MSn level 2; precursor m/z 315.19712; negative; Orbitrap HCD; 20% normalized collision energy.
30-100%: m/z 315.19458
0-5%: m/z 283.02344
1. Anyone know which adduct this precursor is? [M-H]-
2. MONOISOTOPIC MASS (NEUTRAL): 316.2038
3. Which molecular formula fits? C20H28O3
